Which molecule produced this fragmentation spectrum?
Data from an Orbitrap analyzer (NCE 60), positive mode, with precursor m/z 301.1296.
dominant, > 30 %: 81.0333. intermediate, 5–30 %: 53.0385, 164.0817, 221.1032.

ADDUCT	[M+H]+
FORMULA	C15H16N4O3
RDBE	10
SMILES	Cc1cnc2c(c1NCc1ccco1)c(=O)n(C)c(=O)n2C
